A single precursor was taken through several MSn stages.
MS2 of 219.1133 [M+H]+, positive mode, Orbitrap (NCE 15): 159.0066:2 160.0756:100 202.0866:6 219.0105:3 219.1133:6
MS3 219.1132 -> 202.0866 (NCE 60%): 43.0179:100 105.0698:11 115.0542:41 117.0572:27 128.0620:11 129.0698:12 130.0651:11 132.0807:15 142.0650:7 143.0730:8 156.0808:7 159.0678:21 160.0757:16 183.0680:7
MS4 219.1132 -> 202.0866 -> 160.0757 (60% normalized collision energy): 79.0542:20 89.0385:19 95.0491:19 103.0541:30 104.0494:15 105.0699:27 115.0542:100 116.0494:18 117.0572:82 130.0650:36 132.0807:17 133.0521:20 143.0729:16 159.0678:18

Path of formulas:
C12H15N2O2+ -(H3N)-> C12H12NO2+ -(C2H2O)-> C10H10NO+
Question: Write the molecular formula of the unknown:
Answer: C12H14N2O2
Question: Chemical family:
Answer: Hydroxyindoles
Question: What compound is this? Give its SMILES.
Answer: CC(=O)NCCc1c[nH]c2ccc(O)cc12
Question: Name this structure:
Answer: N-Acetyl-5-hydroxytryptamine
Question: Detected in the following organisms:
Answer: Homo sapiens
